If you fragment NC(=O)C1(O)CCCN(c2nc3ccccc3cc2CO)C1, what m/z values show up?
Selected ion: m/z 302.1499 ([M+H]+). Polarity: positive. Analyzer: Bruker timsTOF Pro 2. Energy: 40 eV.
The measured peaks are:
142.066(71.9%) (C10H8N+),159.092(34.3%) (C10H11N2+),171.092(100.0%) (C11H11N2+),211.123(30.6%) (C14H15N2+),221.107(24.6%) (C15H13N2+),223.122(21.2%) (C15H15N2+),239.118(64.6%) (C15H15N2O+),241.133(25.2%) (C15H17N2O+)
